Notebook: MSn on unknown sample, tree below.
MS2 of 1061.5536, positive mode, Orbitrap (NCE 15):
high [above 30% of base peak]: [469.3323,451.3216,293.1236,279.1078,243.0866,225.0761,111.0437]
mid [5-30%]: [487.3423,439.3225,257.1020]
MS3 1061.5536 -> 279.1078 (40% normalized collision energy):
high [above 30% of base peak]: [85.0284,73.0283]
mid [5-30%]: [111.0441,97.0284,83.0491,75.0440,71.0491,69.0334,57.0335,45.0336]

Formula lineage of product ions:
C52H85O22+ -(C41H66O14)-> C11H19O8+
ADDUCT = [M+H]+
FORMULA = C52H84O22
SMILES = CC1OC(OC2C(O)COC(OC3C(C)OC(OC4C(OC(=O)C56CCC(C)(C)CC5C5=CCC7C8(C)CC(O)C(O)C(C)(CO)C8C(O)CC7(C)C5(C)CC6)OCC(O)C4O)C(O)C3O)C2O)C(O)C(O)C1O
